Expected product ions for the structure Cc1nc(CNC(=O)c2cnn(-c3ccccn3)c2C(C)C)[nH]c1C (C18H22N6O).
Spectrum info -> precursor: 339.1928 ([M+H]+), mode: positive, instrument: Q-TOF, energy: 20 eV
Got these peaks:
* 214.098 -> 999
* 339.193 -> 729
* 231.125 -> 347
* 109.076 -> 198
* 97.076 -> 27
CCS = 190.3
